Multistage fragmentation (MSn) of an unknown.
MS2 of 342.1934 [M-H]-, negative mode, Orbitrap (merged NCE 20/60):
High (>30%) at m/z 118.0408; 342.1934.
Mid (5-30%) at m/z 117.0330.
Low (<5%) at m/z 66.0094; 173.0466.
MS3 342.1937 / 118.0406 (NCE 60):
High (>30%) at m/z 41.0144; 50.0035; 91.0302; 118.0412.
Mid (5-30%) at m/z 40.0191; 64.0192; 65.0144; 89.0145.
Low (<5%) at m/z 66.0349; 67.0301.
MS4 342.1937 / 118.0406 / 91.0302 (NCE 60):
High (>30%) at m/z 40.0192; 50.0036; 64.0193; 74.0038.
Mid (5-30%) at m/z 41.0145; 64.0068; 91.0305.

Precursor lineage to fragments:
C18H24N5O2-, minus C12H20N2O2 gives C6H4N3-, minus CHN gives C5H3N2-
formula	C18H25N5O2
smiles	O=C(NCC1(N2CCCCC2)CCOCC1)c1ccc2[nH]cnc2n1
